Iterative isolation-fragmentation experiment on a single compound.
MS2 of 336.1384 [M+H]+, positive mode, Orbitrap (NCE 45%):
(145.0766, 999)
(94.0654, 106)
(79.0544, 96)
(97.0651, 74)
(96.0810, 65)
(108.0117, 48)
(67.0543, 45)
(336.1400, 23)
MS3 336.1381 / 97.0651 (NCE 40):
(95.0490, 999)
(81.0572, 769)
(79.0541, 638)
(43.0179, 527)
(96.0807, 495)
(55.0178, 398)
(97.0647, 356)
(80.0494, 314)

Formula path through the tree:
C16H22N3O3S+, minus C10H13N3O2S gives C6H9O+
Formula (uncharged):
C16H21N3O3S
Enter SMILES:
CS(=O)(=O)NC1CC(Cn2ccnc2-c2ccccc2)CC1O
